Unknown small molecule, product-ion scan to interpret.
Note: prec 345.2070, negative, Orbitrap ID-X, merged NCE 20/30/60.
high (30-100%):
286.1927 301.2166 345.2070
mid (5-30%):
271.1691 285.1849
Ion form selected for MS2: [M-H]-
For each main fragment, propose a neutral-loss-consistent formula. 301.2166 C20H29O2-, 286.1927 C19H26O2-, 285.1849 C19H25O2-, 271.1691 C18H23O2-
Peak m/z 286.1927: C19H26O2-
Which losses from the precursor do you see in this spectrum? CO2 (carbon dioxide) to 301.2166
Composition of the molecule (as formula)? C21H30O4
Compound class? Prenol lipids / Diterpenoids
Q: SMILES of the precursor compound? COc1c(C(C)C)cc2c(c1O)C1(C(=O)O)CCCC(C)(C)C1CC2
Name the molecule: 12-O-Methylcarnosic acid
Reported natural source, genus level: Salvia
